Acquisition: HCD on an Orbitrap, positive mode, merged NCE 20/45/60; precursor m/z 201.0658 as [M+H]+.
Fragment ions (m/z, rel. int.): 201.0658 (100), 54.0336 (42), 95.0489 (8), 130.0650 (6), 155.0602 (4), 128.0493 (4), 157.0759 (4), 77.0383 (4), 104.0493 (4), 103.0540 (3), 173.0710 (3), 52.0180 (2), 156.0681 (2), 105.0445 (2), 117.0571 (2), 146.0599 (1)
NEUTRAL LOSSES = CO2 (carbon dioxide) to 157.0759, CH2O2 (formic acid (or H2O + CO)) to 155.0602
FORMULA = C11H8N2O2
SMILES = O=C(O)c1cnnc(-c2ccccc2)c1
